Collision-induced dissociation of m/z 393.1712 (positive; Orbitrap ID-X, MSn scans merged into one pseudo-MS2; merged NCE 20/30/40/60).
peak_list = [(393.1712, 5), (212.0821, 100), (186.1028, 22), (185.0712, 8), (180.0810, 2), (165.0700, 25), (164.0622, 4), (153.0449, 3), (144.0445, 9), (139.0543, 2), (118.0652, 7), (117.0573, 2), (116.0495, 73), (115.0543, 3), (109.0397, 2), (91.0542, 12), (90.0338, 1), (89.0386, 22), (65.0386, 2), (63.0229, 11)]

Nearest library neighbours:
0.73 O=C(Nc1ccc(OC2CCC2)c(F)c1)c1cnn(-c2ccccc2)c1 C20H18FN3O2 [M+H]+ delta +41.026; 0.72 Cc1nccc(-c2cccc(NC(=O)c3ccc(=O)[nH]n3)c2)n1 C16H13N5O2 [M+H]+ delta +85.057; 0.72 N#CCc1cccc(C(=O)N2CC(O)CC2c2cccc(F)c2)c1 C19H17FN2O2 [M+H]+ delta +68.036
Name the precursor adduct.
[M+H]+
Molecular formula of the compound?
C25H20N4O
What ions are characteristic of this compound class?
91.0542 = benzyl/tropylium
Q: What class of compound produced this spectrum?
Fluorenes
Compound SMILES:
Cc1ncc(NC(=O)NC2c3ccccc3-c3ccccc32)c(-c2ccccc2)n1
Substance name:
TrkA-IN-1
